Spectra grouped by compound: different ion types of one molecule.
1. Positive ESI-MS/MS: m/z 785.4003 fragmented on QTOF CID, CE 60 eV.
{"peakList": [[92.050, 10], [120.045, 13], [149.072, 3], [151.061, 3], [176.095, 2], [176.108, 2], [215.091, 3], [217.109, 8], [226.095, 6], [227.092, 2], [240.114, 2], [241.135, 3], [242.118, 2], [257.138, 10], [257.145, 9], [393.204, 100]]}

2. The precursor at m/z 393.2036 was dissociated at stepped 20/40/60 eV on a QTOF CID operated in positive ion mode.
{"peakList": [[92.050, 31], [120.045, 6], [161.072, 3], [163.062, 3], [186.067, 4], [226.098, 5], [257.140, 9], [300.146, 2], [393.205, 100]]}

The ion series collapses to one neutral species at 392.1965 from 785.4003 as [2M+H]+, 392.1963 from 393.2036 as [M+H]+.
FORMULA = C21H24N6O2
FRAGMENTS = from the [M+H]+ precursor, 257.140 C14H17N4O+, 226.098 C13H12N3O+, 186.067 C10H8N3O+, 120.045 C7H6NO+, 92.050 C6H6N+
NAME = 3-methyl-N-[1-(1-{3-methyl-[1,2]oxazolo[5,4-d]pyrimidin-4-yl}piperidin-4-yl)cyclopropyl]pyridine-2-carboxamide
SMILES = Cc1cccnc1C(=O)NC1(C2CCN(c3ncnc4onc(C)c34)CC2)CC1
